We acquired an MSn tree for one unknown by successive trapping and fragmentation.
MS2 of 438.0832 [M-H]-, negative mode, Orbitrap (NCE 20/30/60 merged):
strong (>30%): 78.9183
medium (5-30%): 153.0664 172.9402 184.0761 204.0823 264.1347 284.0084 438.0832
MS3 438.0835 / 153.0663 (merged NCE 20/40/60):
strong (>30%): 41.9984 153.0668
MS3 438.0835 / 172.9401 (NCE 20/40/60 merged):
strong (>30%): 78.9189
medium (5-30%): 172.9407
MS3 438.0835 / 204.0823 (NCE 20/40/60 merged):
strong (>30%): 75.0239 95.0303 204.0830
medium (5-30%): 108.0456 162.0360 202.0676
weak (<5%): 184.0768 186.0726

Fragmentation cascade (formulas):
C19H22BrFN3O3-, minus C12H13BrFNO gives C7H9N2O2-
C19H22BrFN3O3-, minus C13H19N3O3 gives C6H3BrF-
Question: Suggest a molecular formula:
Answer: C19H23BrFN3O3
Question: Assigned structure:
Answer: CC1CCNC(=O)C1NC(=O)C1CCCCN1C(=O)c1ccc(Br)c(F)c1
